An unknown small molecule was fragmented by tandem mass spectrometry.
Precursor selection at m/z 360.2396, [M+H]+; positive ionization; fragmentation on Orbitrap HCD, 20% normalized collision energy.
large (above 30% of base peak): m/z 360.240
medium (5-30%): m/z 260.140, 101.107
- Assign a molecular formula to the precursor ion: C19H30N5O2+
- Assign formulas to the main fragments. 260.140 C14H18N3O2+, 101.107 C5H13N2+
- What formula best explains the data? C19H29N5O2
- Calc. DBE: 8
- Key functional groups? amide; tertiary amine; nitrile; pyridine; piperazine
- Proposed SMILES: Cc1[nH]c(=O)c(C#N)c(C)c1CCC(=O)NCC(C)N1CCN(C)CC1
